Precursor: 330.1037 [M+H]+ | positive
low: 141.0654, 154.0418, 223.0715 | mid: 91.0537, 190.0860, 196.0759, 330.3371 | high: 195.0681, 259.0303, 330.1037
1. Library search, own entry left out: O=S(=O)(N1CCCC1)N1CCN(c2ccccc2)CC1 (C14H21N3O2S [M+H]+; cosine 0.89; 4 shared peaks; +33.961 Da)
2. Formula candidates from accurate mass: C14H20ClN3O2S (-0.2 ppm), C12H13F6N3O (+0.4 ppm), C12H22ClFNO4P (+1.6 ppm), C14H17ClF5N (-1.7 ppm), C16H21Cl2NO2 (+4.5 ppm); 30 CHNOPSFCl formulas within 5 ppm
3. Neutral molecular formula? C14H20ClN3O2S
4. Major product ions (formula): 259.0303 C10H12ClN2O2S+, 195.0681 C10H12ClN2+
5. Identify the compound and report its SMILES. O=S(=O)(N1CCCC1)N1CCN(c2ccc(Cl)cc2)CC1
6. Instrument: Orbitrap ID-X
7. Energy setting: NCE 20
